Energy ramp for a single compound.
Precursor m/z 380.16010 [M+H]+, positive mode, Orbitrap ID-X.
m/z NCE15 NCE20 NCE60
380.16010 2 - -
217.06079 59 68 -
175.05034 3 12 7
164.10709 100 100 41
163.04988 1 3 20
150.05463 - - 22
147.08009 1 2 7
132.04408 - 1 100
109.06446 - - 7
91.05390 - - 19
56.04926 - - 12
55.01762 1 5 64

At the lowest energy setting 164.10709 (C10H14NO+) is the base peak; at the highest, 132.04408 (C8H6NO+) is.
{"formula": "C21H21N3O4", "smiles": "COc1cccc(C2(NC(=O)CCn3c(=O)[nH]c(=O)c4ccccc43)CC2)c1"}
